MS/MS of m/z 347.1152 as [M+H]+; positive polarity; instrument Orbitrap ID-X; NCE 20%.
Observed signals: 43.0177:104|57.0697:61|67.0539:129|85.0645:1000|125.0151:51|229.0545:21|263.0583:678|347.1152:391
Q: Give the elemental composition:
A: C18H19ClN2O3
Q: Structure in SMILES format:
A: O=C(NCc1ccc(Cl)cc1)c1ccc(OCC2CCCO2)nc1
